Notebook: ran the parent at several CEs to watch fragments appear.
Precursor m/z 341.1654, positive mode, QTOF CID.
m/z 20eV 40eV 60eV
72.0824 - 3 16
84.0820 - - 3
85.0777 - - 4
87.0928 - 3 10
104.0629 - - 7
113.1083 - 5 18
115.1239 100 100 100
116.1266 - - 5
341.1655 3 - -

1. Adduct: [M+H]+
2. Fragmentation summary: 115.1239 C6H15N2+; 113.1083 C6H13N2+; 87.0928 C4H11N2+; 72.0824 C4H10N+
3. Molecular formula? C15H24N4O3S
4. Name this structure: 4-ethyl-N-{[4-(sulfamoylmethyl)phenyl]methyl}piperazine-1-carboxamide
5. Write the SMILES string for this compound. c1cc(CNC(=O)N2CCN(CC)CC2)ccc1CS(N)(=O)=O
